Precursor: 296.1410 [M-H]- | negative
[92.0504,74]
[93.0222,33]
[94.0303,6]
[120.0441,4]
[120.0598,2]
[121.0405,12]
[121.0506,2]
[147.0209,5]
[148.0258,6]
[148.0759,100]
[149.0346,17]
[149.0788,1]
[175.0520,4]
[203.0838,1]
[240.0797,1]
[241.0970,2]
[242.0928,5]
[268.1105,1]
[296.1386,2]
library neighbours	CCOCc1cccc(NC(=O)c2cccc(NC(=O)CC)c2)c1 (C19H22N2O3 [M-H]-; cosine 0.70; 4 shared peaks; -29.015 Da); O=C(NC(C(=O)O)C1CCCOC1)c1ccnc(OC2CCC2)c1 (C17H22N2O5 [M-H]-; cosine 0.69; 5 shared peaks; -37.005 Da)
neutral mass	297.1477
candidate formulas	C17H19N3O2 (+1.8 ppm), C13H25ClFNO3 (-8.2 ppm), C11H24ClN3O4 (+9.2 ppm); 22 CHNOPSFCl formulas within 10 ppm
formula	C17H19N3O2
fragments	149.0346 C7H5N2O2-; 148.0759 C9H10NO-; 121.0405 C6H5N2O-; 93.0222 C5H3NO-; 92.0504 C6H6N-
groups	amide, pyridine
smiles	Cc1cncc(C(=O)NCc2ccnc(OC3CCC3)c2)c1
name	N-[(2-cyclobutoxypyridin-4-yl)methyl]-5-methylpyridine-3-carboxamide
instrument	Bruker timsTOF Pro 2
collision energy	40 eV
ccs	183.4
